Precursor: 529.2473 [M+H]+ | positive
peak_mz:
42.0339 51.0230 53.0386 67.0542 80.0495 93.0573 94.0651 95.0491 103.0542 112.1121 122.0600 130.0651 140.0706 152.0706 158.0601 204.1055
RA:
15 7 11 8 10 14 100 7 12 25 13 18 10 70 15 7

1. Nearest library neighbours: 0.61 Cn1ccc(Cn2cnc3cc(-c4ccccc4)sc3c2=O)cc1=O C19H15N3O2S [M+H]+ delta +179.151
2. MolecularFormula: C27H36N4O5S
3. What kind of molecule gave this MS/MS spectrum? Indolecarboxylic acids and derivatives
4. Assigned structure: CCS(=O)(=O)N1CCC(C(C)n2c(C)c(C(=O)NCc3c(OC)cc(C)[nH]c3=O)c3ccccc32)CC1
5. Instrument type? Orbitrap ID-X, MSn scans merged into one pseudo-MS2
6. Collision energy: stepped or merged NCE 20/30/40/60
